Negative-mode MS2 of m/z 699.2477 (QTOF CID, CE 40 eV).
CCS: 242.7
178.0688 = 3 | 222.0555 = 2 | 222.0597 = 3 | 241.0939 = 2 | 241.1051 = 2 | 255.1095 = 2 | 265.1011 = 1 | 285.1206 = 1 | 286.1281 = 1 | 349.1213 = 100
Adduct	[2M-H]-
Neutral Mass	350.1278
Formula	C17H19FN2O5
Precursor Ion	C34H37F2N4O10-
Smiles	O=C(O)CC1CN(C(=O)c2cc(N3CCCC3=O)ccc2F)CCO1
